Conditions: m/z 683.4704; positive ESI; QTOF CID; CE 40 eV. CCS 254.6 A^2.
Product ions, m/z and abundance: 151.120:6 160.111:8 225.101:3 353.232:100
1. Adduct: [2M+Na]+
2. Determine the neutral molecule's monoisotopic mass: 330.2420
3. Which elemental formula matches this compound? C19H30N4O
4. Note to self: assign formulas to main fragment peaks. 353.232 C19H30N4NaO+, 225.101 C14H13N2O+, 160.111 C11H14N+, 151.120 C7H16N2Na+
5. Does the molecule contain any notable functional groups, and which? tertiary amine, aniline nitrogen, urea, benzene ring, piperidine, pyrrolidine
6. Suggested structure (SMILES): CN(C)C1CCCN(C(=O)NCc2ccccc2N2CCCC2)C1
